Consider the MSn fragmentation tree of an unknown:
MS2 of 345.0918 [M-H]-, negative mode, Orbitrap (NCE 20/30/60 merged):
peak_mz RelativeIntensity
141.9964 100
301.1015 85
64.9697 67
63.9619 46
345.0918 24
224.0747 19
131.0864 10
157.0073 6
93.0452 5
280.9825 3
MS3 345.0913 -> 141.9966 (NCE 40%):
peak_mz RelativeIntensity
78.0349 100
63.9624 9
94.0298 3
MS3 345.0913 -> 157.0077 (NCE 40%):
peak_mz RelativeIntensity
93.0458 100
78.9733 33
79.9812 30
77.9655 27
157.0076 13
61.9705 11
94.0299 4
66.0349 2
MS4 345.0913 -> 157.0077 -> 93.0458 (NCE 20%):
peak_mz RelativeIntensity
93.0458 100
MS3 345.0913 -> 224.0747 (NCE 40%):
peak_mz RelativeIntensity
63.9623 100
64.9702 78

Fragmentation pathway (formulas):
C17H17N2O4S- -(C12H13NO2)-> C5H4NO2S-
C17H17N2O4S- -(C12H12O2)-> C5H5N2O2S-
C17H17N2O4S- -(C6H3NO2)-> C11H14NO2S-
Anyone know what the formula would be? C17H18N2O4S
Structure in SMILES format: O=C(O)c1cncc(S(=O)(=O)N2CCC(Cc3ccccc3)C2)c1
